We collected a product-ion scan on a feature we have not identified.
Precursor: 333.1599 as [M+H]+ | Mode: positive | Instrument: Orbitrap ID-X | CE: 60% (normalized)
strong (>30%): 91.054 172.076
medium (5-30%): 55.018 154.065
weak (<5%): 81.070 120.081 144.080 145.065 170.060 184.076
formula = C21H20N2O2
smiles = CC(=O)Nc1cccc2ccc3c(c12)CN(Cc1ccccc1)CO3
